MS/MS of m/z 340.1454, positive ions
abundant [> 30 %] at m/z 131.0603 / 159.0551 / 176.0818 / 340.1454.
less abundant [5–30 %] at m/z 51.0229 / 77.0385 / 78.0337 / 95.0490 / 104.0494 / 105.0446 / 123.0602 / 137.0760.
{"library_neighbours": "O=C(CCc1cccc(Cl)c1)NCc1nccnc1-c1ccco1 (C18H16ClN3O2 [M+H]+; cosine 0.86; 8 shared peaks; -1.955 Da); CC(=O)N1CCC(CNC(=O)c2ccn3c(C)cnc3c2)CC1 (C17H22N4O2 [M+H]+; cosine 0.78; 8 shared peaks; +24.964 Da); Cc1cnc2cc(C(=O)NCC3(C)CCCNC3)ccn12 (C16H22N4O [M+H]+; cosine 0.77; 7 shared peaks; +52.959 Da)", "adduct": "[M+H]+", "neutral_mass": "339.1383", "formula": "C19H18FN3O2", "precursor_ion": "C19H19FN3O2+", "rdbe": "12", "groups": "amide, benzene ring, furan, aryl fluoride", "smiles": "Cc1cc(CCC(=O)NCc2nccnc2-c2ccoc2)ccc1F", "instrument": "Orbitrap ID-X, MSn scans merged into one pseudo-MS2", "collision_energy": "NCE 20/30/40/60 merged"}
